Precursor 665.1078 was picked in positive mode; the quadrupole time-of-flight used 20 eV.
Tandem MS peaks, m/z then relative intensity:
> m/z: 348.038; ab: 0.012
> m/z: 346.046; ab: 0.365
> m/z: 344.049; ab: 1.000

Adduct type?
[2M+Na]+
Assigned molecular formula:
C16H16ClNO2S
Can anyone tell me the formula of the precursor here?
C32H32Cl2N2NaO4S2+
What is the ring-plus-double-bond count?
9
